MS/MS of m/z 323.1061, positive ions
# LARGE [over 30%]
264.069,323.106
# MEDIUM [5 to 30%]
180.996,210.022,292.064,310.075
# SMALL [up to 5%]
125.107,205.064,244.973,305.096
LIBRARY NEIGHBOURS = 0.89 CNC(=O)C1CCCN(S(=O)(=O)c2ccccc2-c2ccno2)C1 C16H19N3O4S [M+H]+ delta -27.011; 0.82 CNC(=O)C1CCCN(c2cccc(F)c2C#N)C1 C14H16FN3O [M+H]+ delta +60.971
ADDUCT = [M+H]+
NEUTRAL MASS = 322.0987
CANDIDATE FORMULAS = C15H18N2O4S (+0.3 ppm), C10H21F2O7P (-1.5 ppm), C14H20ClFO5 (+1.5 ppm), C7H18Cl2F2N8 (-3.5 ppm), C12H16F2N2O6 (+3.7 ppm); 38 CHNOPSFCl formulas within 5 ppm
FORMULA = C15H18N2O4S
NEUTRAL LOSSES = H2O (water) to 305.096, CH5N (methylamine) to 292.064
SMILES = CNC(=O)C1CCCN(S(=O)(=O)c2cccc3ccoc23)C1
INSTRUMENT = Orbitrap ID-X
COLLISION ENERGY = NCE 20%
